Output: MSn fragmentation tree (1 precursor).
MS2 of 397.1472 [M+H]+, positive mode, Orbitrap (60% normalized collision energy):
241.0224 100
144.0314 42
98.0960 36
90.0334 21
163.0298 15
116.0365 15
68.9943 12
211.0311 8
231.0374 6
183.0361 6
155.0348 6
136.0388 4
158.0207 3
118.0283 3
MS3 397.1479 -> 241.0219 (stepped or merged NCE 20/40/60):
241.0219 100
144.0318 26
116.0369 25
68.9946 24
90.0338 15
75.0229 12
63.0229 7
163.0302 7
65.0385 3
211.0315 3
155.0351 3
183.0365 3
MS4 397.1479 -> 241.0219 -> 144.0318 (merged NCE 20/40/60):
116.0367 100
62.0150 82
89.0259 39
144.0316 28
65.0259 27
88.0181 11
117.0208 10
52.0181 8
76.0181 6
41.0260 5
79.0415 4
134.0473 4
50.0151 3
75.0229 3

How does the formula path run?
C18H20F3N4O3+ -(C8H16N2O)-> C10H4F3N2O2+ -(C2F3O)-> C8H4N2O+
- Formula: C18H19F3N4O3
- Which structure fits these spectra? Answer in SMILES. CC(=O)NCC1CCN(C(=O)c2ccc(-c3noc(C(F)(F)F)n3)cc2)CC1
